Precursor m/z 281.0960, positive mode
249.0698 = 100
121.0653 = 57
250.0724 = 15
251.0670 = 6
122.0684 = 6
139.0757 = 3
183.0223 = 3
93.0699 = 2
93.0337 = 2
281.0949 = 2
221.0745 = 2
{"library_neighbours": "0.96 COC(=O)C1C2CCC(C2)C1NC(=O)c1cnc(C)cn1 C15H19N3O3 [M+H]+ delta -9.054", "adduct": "[M+H]+", "candidate_formulas": "C13H16N2O3S (+2.0 ppm), C7H17N6O2PS (+5.7 ppm), C6H16F3N4O3P (-8.9 ppm), C13H13FN2O4 (+10.0 ppm); 34 CHNOPSFCl formulas within 10 ppm", "formula": "C13H16N2O3S", "fragments": "249.0698 C12H13N2O2S+; 121.0653 C8H9O+", "rdbe": "7", "smiles": "COC(=O)C1C2CCC(C2)C1NC(=O)c1cscn1", "instrument": "Bruker timsTOF Pro 2", "collision_energy": "20 eV", "ccs": "159.5"}
